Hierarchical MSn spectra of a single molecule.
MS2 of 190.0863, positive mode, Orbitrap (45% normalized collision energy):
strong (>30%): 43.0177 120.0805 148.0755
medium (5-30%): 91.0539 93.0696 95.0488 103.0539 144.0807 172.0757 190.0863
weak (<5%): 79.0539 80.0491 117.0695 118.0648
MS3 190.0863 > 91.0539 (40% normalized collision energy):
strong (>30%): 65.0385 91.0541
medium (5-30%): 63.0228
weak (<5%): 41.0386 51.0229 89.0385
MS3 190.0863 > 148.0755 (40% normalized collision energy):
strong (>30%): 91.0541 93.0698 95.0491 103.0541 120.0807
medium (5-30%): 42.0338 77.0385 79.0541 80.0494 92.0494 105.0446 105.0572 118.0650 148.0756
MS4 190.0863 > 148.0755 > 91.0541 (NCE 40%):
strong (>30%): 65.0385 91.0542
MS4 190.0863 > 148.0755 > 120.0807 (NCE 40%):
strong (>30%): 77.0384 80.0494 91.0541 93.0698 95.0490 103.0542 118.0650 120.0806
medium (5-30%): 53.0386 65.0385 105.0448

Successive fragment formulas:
C11H12NO2+ -(C4H5NO2)-> C7H7+
C11H12NO2+ -(C2H2O)-> C9H10NO+ -(C2H3NO)-> C7H7+
C11H12NO2+ -(C2H2O)-> C9H10NO+ -(CO)-> C8H10N+
ADDUCT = [M+H-H2O]+
FORMULA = C11H13NO3
NAME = 2-acetamido-3,5-dimethylbenzoic acid
SMILES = CC(=O)Nc1c(C)cc(C)cc1C(=O)O
